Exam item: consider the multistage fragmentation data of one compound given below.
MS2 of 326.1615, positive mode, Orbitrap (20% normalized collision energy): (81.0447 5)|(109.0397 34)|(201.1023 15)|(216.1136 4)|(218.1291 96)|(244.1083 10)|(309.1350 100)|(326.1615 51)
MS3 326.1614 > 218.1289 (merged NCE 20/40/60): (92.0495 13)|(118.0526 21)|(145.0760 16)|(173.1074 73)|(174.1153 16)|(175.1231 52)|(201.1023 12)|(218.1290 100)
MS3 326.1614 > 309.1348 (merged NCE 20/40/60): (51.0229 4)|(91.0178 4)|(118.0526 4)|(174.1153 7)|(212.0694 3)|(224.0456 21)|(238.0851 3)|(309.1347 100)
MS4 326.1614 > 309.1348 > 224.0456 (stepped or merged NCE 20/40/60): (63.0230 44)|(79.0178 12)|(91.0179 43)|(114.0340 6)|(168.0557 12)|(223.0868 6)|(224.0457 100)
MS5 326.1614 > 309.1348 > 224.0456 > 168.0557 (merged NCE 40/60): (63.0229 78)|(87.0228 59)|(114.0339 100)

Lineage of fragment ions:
C17H20N5O2+ -(C5H4N2O)-> C12H16N3O+
C17H20N5O2+ -(H3N)-> C17H17N4O2+ -(C5H11N)-> C12H6N3O2+ -(C2O2)-> C10H6N3+
Q: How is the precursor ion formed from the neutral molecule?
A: [M+H]+
Q: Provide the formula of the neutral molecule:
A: C17H19N5O2
Q: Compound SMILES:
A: NC(=O)c1ccc(N2CCCCC2)c(NC(=O)c2ccnnc2)c1
